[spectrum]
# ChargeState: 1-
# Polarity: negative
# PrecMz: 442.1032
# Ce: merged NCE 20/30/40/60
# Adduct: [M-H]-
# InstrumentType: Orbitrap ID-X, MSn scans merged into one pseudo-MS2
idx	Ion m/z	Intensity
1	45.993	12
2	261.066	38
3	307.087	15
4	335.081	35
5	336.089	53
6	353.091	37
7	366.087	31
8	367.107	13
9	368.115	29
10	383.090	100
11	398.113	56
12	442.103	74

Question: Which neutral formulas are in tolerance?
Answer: C25H15F6N (-0.9 ppm), C24H17N3O6 (-2.8 ppm), C14H27Cl2F3N3O3P (-3.3 ppm); 141 CHNOPSFCl formulas within 5 ppm
Question: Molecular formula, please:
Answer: C24H17N3O6
Question: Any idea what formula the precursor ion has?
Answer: C24H16N3O6-
Question: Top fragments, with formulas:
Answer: 398.113 C23H16N3O4-, 368.115 C23H16N2O3-, 367.107 C23H15N2O3-, 366.087 C22H12N3O3-, 353.091 C22H13N2O3-, 335.081 C22H11N2O2-, 261.066 C16H9N2O2-, 45.993 NO2-
Question: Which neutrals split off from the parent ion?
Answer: CO2 (carbon dioxide) to 398.113
Question: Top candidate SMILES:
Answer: COc1ccc2nc(C=Cc3cccc([N+](=O)[O-])c3)n(-c3ccc(C(=O)O)cc3)c(=O)c2c1
Question: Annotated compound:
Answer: QNZ46
